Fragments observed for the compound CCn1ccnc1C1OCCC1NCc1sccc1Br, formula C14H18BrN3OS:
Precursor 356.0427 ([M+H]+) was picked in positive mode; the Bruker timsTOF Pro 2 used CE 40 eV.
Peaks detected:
# ABUNDANT, >30%
174.9215
# LESS ABUNDANT, 5-30%
109.0765 137.0705 164.1186 165.1031
# LOW ABUNDANCE, <5%
137.1078 162.1016 96.0031
Collision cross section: 166.7
